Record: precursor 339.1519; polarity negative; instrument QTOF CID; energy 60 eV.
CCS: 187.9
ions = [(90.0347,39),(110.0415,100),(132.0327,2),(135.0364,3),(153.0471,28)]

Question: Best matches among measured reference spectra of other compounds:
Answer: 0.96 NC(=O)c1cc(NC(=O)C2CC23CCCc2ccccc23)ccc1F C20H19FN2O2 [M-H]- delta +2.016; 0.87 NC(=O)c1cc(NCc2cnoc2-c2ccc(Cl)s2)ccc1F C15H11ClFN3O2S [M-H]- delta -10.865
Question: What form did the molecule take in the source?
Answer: [M-H]-
Question: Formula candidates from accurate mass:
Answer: C11H23F2N6O2P (+1.1 ppm), C20H21FN2O2 (+1.4 ppm), C10H22F2N8OS (-4.0 ppm), C13H18F2N8O (+5.9 ppm); 45 CHNOPSFCl formulas within 10 ppm
Question: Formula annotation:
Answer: C20H21FN2O2
Question: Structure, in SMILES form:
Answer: C1(C(=O)Nc2ccc(F)c(C(N)=O)c2)CCCC1Cc1ccccc1
